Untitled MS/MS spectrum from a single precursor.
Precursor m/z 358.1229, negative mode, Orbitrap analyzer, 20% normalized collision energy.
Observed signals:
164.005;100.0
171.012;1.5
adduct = [M-H]-
formula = C18H21N3O3S
name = Rabeprazole
smiles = COCCCOc1ccnc(C[S+]([O-])c2nc3ccccc3[nH]2)c1C
